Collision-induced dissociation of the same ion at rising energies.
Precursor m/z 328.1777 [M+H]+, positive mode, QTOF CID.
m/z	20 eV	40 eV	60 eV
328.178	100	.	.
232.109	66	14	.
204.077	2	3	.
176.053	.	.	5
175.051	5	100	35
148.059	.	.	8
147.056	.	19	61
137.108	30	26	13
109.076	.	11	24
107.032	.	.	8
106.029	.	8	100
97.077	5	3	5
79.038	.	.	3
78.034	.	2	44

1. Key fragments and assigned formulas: 232.109 C12H14N3O2+; 175.051 C9H7N2O2+; 147.056 C8H7N2O+; 137.108 C8H13N2+; 109.076 C6H9N2+; 78.034 C5H4N+
2. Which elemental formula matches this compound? C17H21N5O2
3. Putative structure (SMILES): n1c(C)cc(C)n1CCCNC(=O)c1cc(C)nc2onc(C)c12
